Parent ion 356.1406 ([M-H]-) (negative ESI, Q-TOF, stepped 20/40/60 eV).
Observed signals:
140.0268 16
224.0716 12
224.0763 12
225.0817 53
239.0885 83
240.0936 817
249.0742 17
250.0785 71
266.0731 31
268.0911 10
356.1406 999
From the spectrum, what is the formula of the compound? C19H20FN3O3
Compound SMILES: COCC(C)(O)C(=O)Nc1ccc2[nH]c(Cc3ccc(F)cc3)nc2c1
